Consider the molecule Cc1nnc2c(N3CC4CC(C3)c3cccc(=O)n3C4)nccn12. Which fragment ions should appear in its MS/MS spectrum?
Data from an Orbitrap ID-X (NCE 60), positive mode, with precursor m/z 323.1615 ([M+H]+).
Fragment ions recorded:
strong (>30%): 135.0662 [C6H7N4+] 160.0754 [C10H10NO+]
medium (5-30%): 105.0331 [C7H5O+] 132.0805 [C9H10N+] 133.0645 [C9H9O+] 161.0595 164.0929 [C7H10N5+] 176.0929 [C8H10N5+]
